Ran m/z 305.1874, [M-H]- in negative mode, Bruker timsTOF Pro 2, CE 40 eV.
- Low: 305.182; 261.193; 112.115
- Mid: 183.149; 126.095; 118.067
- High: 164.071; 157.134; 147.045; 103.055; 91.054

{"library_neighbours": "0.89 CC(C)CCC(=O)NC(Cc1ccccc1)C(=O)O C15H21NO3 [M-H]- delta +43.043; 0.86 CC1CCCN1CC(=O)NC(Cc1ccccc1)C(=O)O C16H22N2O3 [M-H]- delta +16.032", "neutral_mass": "306.1943", "formula": "C17H26N2O3", "smiles": "CNC(CC(C)(C)C)C(=O)NC(Cc1ccccc1)C(=O)O"}
